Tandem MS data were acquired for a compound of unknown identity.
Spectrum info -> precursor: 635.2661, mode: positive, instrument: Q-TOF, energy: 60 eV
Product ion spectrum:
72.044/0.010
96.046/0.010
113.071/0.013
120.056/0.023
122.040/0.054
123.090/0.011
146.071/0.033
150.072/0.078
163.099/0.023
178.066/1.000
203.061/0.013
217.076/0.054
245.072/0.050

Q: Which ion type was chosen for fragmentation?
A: [2M+H]+
Q: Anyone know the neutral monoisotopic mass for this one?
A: 317.1288
Q: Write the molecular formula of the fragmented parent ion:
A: C30H33F2N10O4+
Q: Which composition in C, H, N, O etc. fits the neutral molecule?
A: C15H16FN5O2
Q: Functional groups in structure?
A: amide; lactam; benzene ring; aryl fluoride
Q: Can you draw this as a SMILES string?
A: CN(C)C(=O)c1cn(C2CCN(c3ccccc3F)C2=O)nn1
